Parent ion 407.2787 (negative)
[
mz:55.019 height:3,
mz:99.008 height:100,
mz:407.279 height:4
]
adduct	[M-H]-
formula	C24H40O5
precursor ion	C24H39O5-
class	Prenol lipids / Diterpenoids
groups	carboxylic acid, ester, alcohol
smiles	C=C1CCC2C(C)(C)C(O)CCC2(C)C1CCC(C)CCOC(=O)CCC(=O)O
instrument	Orbitrap ID-X
collision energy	30% (normalized)
